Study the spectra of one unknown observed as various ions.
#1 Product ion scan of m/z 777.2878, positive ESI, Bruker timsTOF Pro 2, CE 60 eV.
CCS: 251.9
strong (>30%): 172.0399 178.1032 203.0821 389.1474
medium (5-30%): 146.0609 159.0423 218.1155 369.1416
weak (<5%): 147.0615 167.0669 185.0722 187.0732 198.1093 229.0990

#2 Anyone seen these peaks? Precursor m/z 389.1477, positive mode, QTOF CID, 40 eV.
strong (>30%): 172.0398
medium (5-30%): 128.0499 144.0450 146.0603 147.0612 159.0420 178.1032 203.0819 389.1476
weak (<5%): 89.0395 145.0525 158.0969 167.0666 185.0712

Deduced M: 388.1403 from 777.2878 as [2M+H]+, 388.1404 from 389.1477 as [M+H]+.
FORMULA: C21H19F3N2O2
FRAGMENTS: from the [M+H]+ precursor, 203.0819 C11H11N2O2+, 178.1032 C11H13FN+, 172.0398 C10H6NO2+, 159.0420 C8H6F3+, 146.0603 C9H8NO+
SMILES: CC(Cc1ccccc1C(F)(F)F)N(C)C(=O)c1c[nH]c(=O)c2ccccc12
